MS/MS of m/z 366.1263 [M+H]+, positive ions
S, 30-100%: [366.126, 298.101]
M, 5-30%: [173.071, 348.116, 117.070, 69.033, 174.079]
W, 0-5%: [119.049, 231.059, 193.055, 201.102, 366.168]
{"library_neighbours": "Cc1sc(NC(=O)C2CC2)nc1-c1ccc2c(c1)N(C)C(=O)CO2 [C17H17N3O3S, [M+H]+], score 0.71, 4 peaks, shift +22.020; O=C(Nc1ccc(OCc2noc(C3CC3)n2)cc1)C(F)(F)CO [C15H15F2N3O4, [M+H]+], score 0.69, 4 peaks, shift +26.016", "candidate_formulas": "C11H23Cl2F2N5O2 (-1.8 ppm), C20H19N3O2S (-2.1 ppm), C13H21F5NO3P (+3.0 ppm), C11H26F2N3O2PS2 (+5.0 ppm); 52 CHNOPSFCl formulas within 5 ppm", "formula": "C20H19N3O2S", "precursor_ion": "C20H20N3O2S+", "neutral_losses": "H2O (water) to 348.116", "smiles": "c1(SCc2nnc(-c3ccccc3C)o2)ccc(NC(=O)C2CC2)cc1", "name": "N-[4-({[5-(2-METHYLPHENYL)-1,3,4-OXADIAZOL-2-YL]METHYL}SULFANYL)PHENYL]CYCLOPROPANECARBOXAMIDE", "instrument": "Orbitrap ID-X", "collision_energy": "NCE 20"}
